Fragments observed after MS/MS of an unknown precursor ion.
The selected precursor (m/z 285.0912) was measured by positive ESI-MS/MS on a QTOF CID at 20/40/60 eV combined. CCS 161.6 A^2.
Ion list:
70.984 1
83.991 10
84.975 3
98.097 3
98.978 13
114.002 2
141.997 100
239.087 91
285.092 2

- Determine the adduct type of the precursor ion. [M+H]+
- State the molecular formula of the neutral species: C12H16N2O4S
- Structural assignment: C1COCC(CC(=O)O)N1C(=O)c1sc(C)nc1C
